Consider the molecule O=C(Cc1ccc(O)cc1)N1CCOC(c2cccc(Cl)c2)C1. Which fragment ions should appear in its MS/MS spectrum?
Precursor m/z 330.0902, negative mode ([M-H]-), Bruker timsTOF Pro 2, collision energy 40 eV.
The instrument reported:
{"mz_values": [77.0396, 105.0348, 107.0510, 111.0006, 134.0368, 141.0112, 153.0110, 330.0906], "intensity_values": [27, 66, 45, 100, 25, 82, 21, 28]}
CCS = 177.8
